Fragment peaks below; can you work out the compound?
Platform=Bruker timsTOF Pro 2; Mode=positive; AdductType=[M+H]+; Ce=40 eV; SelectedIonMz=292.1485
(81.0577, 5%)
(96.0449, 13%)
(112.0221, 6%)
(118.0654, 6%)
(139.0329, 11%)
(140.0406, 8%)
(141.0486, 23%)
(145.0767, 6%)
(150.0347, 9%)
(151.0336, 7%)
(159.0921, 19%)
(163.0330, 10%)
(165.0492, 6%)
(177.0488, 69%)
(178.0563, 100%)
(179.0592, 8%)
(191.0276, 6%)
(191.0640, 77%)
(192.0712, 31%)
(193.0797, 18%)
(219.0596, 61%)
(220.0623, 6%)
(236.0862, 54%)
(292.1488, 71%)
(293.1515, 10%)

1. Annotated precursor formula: C15H22N3OS+
2. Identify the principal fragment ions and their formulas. 191.0640 C10H11N2S+; 178.0563 C9H10N2S+; 177.0488 C9H9N2S+
3. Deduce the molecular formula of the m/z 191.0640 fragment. C10H11N2S+
4. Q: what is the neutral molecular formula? C15H21N3OS
5. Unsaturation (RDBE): 7
6. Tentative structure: CCC(C)NC(=O)CCc1csc2nc(C3CC3)cn12
